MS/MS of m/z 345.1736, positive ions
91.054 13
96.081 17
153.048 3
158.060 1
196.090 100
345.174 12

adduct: [M+H]+
neutral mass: 344.1671
candidate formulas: C10H28N6O3S2 (-0.3 ppm), C18H24N4OS (-2.2 ppm), C12H23F3N4O4 (-2.4 ppm), C10H26ClFN8S (-3.0 ppm); 26 CHNOPSFCl formulas within 5 ppm
formula: C18H24N4OS
fragments: 196.090 C9H14N3S+, 96.081 C6H10N+, 91.054 C7H7+
smiles: Cc1nnc(C2CCN(CC(=O)Nc3ccc(C)c(C)c3)CC2)s1
instrument: Orbitrap ID-X
collision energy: NCE 30
